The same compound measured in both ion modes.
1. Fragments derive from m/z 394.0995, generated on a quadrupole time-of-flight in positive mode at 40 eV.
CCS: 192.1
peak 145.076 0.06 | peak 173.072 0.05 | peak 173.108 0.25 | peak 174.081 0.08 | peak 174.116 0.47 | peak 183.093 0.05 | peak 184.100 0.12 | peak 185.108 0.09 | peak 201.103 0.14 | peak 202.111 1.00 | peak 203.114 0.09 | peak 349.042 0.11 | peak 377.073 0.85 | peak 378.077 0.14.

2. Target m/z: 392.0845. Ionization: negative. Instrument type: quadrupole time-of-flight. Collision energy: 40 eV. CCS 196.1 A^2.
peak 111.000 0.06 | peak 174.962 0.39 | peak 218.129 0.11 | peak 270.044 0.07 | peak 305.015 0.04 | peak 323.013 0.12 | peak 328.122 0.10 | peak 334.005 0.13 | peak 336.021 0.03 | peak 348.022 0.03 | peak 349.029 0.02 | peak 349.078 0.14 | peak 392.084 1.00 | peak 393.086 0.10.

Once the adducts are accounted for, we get 393.0922 from 394.0995 as [M+H]+, 393.0918 from 392.0845 as [M-H]-.
Question: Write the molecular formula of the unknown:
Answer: C18H20ClN3O3S
Question: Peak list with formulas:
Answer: from the [M-H]- precursor, 349.078 C17H18ClN2O2S-; 334.005 C14H9ClN3O3S-; 323.013 C13H10ClN3O3S-; 218.129 C12H16N3O-; 174.962 C6H4ClO2S-
Question: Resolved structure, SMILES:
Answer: NC(=O)c1cc(N2CCCCC2)ccc1NS(=O)(=O)c1ccc(Cl)cc1
Question: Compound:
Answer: 2-(4-chlorobenzenesulfonamido)-5-(piperidin-1-yl)benzamide
